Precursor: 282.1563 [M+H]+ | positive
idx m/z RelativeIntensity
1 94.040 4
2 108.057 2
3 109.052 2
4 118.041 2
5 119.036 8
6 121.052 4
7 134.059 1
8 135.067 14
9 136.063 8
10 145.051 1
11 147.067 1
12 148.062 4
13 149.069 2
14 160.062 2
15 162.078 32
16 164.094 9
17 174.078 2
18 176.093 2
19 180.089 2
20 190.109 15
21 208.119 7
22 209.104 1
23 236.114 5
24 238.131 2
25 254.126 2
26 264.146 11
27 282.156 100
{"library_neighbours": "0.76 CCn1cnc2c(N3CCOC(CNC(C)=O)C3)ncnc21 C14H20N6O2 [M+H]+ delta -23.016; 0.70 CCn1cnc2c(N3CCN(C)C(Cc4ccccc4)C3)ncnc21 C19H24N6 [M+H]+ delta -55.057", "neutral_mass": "281.1488", "candidate_formulas": "C12H19N5O3 (+0.8 ppm), C7H20ClN9O (+3.9 ppm), C12H22ClF2N3 (+7.1 ppm), C10H16FN9 (-8.0 ppm); 12 CHNOPSFCl formulas within 10 ppm", "formula": "C12H19N5O3", "neutral_losses": "H2O (water) to 264.146", "groups": "alcohol, imidazole, pyrimidine", "smiles": "OCC(O)Cn1cnc2c(N(CC)CCO)ncnc21", "instrument": "Bruker timsTOF Pro 2", "collision_energy": "20/40/60 eV combined", "ccs": "163.9"}
